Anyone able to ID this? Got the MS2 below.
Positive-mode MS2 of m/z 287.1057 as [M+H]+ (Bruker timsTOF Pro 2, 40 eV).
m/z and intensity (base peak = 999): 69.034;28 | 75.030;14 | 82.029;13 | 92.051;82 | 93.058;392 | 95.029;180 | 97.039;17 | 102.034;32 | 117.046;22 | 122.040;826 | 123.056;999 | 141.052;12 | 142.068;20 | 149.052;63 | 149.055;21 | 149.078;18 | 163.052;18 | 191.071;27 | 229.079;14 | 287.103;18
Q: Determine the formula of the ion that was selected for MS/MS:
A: C13H12FN6O+
Q: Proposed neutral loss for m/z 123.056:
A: C7H5FN4
Q: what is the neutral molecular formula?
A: C13H11FN6O
Q: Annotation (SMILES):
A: c1(Cn2nnc(-c3cccc(F)c3)n2)noc(C2CC2)n1
Q: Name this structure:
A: 2-[(5-cyclopropyl-1,2,4-oxadiazol-3-yl)methyl]-5-(3-fluorophenyl)-2H-1,2,3,4-tetrazole
